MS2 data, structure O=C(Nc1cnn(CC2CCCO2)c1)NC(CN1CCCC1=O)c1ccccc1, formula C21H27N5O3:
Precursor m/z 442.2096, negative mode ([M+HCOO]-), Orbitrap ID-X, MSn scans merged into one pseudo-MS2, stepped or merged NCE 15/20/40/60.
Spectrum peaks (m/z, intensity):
442.210=3,396.204=46,311.151=72,210.088=3,192.078=6,
166.098=8,118.066=100,108.020=24,84.045=23,81.033=3,
44.998=93,40.019=5
